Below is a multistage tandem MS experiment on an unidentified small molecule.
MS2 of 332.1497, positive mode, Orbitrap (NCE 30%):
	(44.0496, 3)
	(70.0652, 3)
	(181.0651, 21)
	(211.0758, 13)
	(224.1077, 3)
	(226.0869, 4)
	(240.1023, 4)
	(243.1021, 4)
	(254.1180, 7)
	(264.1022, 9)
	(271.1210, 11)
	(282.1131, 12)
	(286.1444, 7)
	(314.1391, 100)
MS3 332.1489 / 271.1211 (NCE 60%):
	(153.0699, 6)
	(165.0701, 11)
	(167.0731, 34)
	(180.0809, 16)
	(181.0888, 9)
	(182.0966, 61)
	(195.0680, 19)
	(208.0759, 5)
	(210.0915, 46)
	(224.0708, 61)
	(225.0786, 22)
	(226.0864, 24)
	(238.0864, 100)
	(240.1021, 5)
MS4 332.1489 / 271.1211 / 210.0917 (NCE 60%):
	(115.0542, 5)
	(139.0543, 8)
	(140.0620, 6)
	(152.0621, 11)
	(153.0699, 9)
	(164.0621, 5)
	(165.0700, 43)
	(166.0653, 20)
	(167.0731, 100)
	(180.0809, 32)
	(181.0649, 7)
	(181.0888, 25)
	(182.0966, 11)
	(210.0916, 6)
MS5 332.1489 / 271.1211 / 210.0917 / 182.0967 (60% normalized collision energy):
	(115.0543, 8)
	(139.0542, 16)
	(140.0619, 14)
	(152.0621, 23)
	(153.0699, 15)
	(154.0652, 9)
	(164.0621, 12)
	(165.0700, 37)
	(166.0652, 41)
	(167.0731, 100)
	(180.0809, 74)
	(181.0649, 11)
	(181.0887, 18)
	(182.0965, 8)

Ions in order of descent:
C18H22NO5+, minus C2H5O2 gives C16H17NO3+, minus C2H5O2 gives C14H12NO+, minus CO gives C13H12N+
adduct: [M+H]+
formula: C18H21NO5
np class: Alkaloids / Tyrosine alkaloids
smiles: COC1C=CC23c4cc5c(cc4COC2(O)CN(C)C3C1)OCO5
name: Tazettine
